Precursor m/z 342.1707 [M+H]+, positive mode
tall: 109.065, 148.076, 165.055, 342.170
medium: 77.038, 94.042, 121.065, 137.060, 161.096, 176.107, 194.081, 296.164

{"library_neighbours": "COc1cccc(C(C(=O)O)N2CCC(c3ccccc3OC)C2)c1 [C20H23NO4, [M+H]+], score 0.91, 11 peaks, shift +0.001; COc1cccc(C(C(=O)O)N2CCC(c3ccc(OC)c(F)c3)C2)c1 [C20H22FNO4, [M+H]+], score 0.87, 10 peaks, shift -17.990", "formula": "C20H23NO4", "fragments": "165.055 C9H9O3+; 148.076 C9H10NO+; 109.065 C7H9O+", "smiles": "COc1ccc(C2CCN(C(C(=O)O)c3cccc(OC)c3)C2)cc1", "instrument": "Bruker timsTOF Pro 2", "collision_energy": "20/40/60 eV combined", "ccs": "186.2"}
